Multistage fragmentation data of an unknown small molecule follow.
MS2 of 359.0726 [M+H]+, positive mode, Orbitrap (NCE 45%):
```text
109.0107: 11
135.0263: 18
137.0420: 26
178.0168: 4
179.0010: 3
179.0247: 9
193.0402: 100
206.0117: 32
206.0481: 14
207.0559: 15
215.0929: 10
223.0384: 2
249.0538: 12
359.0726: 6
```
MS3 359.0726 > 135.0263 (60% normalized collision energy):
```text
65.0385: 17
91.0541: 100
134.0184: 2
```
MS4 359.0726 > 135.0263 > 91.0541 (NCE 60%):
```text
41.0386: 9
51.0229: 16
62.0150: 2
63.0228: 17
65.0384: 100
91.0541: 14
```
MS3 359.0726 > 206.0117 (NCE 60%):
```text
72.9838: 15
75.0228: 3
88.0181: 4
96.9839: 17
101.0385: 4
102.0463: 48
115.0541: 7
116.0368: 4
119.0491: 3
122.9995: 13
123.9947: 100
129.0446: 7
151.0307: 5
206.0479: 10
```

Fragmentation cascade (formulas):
C17H16ClN4OS+ -(C9H9ClN4O)-> C8H7S+ -(CS)-> C7H7+
C17H16ClN4OS+ -(C8H11NS)-> C9H5ClN3O+
Question: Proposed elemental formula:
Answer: C17H15ClN4OS
Question: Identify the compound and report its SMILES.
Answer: O=C(NCCSc1ccccc1)c1cc(-n2cnnc2)ccc1Cl
